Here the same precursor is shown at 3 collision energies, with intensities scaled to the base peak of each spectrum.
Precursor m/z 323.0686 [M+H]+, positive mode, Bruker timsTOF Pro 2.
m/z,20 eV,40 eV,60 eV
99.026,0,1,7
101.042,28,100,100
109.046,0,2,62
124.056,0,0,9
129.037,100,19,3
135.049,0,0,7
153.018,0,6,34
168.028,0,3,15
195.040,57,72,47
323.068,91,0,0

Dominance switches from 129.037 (C6H9OS+) to 101.042 (C5H9S+) across the collision energy range.
{"fragments": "195.040 C9H8FN2S+; 129.037 C6H9OS+; 109.046 C7H6F+; 101.042 C5H9S+", "formula": "C15H15FN2OS2", "smiles": "O=C(Nc1nc(-c2ccc(F)cc2)cs1)C1CCSCC1"}
